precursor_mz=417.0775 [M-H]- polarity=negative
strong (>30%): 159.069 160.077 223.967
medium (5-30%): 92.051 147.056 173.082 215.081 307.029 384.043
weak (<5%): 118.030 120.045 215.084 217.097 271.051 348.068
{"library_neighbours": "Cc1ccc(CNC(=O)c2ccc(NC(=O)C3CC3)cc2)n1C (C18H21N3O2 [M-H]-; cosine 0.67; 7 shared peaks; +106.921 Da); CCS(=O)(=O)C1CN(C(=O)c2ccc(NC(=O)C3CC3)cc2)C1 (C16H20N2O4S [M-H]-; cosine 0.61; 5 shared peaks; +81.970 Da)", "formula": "C21H20Cl2N2O3", "fragments": "384.043 C20H14Cl2N2O2-, 223.967 C10H4Cl2NO-, 217.097 C12H13N2O2-, 215.081 C12H11N2O2-, 160.077 C10H10NO-, 147.056 C8H7N2O-, 92.051 C6H6N-", "groups": "amide; alcohol; benzene ring; aryl chloride", "smiles": "c1cc(NC(=O)C2CC2)ccc1C(=O)N(C)C1c2cc(Cl)cc(Cl)c2CC1O", "instrument": "Bruker timsTOF Pro 2", "collision_energy": "60 eV", "ccs": "208.5"}
